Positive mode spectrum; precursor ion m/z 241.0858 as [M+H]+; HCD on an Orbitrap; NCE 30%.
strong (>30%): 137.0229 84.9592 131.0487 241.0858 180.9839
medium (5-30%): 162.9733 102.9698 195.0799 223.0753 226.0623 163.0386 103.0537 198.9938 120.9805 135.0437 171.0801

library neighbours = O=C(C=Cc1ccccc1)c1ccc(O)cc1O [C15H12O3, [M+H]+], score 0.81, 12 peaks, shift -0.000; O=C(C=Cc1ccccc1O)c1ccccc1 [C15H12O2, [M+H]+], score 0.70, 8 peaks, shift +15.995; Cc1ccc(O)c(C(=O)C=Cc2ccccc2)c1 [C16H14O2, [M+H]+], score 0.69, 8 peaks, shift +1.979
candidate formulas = C13H14F2S (+0.4 ppm), C15H12O3 (-0.5 ppm), C10H13ClN4O (+3.1 ppm), C8H12N6OS (-3.4 ppm), C10H15F3OS (-4.4 ppm); 12 CHNOPSFCl formulas within 5 ppm
formula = C15H12O3
smiles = O=C1CC(c2ccccc2)Oc2cc(O)ccc21
name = 7-hydroxyflavanone
